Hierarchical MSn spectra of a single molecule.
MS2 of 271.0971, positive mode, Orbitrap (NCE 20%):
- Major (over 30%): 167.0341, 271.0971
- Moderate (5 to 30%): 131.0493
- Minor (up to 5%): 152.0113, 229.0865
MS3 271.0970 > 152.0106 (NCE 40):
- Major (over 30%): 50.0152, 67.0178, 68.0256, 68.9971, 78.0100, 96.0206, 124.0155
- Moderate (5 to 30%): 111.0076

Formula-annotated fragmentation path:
C16H15O4+ -(C9H11)-> C7H4O4+
1. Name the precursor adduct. [M+H]+
2. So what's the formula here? C16H14O4
3. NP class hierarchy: Shikimates and Phenylpropanoids; Flavonoids
4. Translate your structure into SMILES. COc1cc(O)cc2c1C(=O)CC(c1ccccc1)O2
5. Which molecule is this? Alpinetin
6. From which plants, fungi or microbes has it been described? Boesenbergia rotunda, Alpinia mutica, Mikania micrantha, among others
